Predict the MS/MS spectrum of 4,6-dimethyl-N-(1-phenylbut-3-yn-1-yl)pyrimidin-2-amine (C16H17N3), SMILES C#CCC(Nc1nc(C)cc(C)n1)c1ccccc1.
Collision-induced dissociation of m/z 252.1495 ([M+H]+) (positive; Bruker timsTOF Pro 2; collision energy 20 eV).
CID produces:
124.0877 999
252.1498 644
129.0705 381
212.1187 256
128.0629 126
Ion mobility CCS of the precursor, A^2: 157.1
